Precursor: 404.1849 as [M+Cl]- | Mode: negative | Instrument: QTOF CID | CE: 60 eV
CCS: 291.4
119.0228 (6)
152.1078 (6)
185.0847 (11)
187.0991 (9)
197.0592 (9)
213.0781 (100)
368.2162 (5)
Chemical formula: C20H27N5O2. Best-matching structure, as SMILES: C1CCN(C(=O)Nc2ccc(-n3nc(C)cc3C)nc2)CC12CCOCC2.
